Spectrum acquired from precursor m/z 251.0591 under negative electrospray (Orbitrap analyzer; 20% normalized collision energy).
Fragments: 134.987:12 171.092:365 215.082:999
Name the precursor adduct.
[M+Cl]-
Which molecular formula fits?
C12H12N2O2
Annotate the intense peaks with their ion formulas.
215.082 C12H11N2O2-; 171.092 C11H11N2-
What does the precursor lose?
ClH (hydrogen chloride) to 215.082
Structure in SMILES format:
Cc1cccc(-c2nc(C(=O)O)c(C)[nH]2)c1
